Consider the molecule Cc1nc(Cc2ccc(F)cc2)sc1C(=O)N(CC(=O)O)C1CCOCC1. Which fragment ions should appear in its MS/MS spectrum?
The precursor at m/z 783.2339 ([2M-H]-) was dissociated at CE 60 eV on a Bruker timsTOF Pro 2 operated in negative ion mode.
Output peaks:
134.041:26 140.071:39[C7H10NO2-] 151.002:24 195.114:39 206.045:795[C11H9FNS-] 212.075:97 246.040:57[C13H9FNOS-] 283.125:100 290.102:25 313.136:102 347.124:999[C18H20FN2O2S-]
CCS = 268.5
